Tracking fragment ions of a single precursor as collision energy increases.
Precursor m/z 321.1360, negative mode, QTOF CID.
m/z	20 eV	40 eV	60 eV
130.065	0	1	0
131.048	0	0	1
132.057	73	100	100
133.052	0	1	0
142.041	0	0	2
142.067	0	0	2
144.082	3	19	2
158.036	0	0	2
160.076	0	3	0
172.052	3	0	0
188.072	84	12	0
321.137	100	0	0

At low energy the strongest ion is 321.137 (C18H17N4O2-), but at high energy 132.057 (C7H6N3-) outgrows it.
ADDUCT	[M-H]-
FORMULA	C18H18N4O2
SMILES	Cc1ccc(C(=O)NCC(=O)Nc2nc3ccccc3[nH]2)cc1C
